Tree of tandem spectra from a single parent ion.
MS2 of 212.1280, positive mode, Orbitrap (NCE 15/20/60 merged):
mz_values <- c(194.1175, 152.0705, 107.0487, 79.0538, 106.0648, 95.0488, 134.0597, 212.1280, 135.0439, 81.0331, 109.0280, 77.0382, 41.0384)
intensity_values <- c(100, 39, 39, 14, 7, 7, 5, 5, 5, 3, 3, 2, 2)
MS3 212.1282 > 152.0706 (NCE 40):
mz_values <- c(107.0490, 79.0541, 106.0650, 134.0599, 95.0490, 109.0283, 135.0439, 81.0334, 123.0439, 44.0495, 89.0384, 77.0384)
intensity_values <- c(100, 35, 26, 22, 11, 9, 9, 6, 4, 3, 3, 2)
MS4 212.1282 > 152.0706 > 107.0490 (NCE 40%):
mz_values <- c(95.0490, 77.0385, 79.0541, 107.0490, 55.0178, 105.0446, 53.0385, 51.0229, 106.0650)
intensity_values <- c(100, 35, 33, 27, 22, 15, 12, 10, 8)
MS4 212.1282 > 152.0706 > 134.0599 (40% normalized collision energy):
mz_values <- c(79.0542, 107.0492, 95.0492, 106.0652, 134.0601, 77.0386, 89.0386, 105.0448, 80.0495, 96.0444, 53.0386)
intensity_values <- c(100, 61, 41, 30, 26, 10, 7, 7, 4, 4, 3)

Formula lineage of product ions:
C11H18NO3+ -(C3H8O)-> C8H10NO2+ -(CH3NO)-> C7H7O+
C11H18NO3+ -(C3H8O)-> C8H10NO2+ -(H2O)-> C8H8NO+
{"adduct": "[M+H]+", "formula": "C11H17NO3", "class": "Benzenoids > Phenols > Benzenediols", "smiles": "CC(C)NCC(O)c1ccc(O)c(O)c1", "name": "Isoproterenol"}
